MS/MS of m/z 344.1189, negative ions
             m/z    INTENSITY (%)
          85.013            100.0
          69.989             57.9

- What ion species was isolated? [M-H]-
- Neutral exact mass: 345.1259
- Deduce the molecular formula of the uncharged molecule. C16H19N5O2S
- What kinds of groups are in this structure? amide; pyridine; piperidine
- Resolved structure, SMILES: CCc1nnsc1C(=O)NC1CCN(C(=O)c2ccncc2)CC1
- Which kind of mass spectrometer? Bruker timsTOF Pro 2
- Collision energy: 60 eV
- CCS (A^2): 186.5
